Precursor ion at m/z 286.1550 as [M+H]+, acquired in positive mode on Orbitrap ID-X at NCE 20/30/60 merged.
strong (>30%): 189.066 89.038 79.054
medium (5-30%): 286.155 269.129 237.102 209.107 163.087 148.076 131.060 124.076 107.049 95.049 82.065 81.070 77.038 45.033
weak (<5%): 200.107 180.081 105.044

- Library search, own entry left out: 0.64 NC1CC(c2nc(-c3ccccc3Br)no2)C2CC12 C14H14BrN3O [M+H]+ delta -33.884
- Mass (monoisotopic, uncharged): 285.1477
- Which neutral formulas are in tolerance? C16H19N3O2 (0.0 ppm), C7H21FN7O2P (-0.4 ppm), C10H25Cl2N5 (-3.4 ppm), C11H19F4N3O (+4.6 ppm); 11 CHNOPSFCl formulas within 5 ppm
- Provide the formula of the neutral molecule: C16H19N3O2
- Fragment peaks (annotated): 269.129 C16H17N2O2+; 189.066 C10H9N2O2+; 163.087 C9H11N2O+; 89.038 C7H5+; 79.054 C6H7+
- Structure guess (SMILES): COCc1ccc(-c2noc(C3CC(N)C4CC34)n2)cc1
